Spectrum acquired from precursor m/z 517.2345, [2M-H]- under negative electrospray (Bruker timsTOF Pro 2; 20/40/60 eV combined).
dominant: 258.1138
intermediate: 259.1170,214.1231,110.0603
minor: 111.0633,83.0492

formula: C15H17NO3
smiles: O=C(O)C1CC1C(=O)NC1CC(c2ccccc2)C1
